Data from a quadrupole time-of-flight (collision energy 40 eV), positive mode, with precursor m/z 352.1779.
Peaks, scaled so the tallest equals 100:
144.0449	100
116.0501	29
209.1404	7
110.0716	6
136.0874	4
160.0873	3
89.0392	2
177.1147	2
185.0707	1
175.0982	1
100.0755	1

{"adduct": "[M+H]+", "formula": "C19H21N5O2", "groups": "amide; methoxy; benzene ring; indole; pyrrolidine", "smiles": "COC1CC(c2nc(C3CC3)n[nH]2)N(C(=O)c2cccc3cc[nH]c23)C1", "name": "7-[(2S,4R)-2-(3-cyclopropyl-1H-1,2,4-triazol-5-yl)-4-methoxypyrrolidine-1-carbonyl]-1H-indole"}
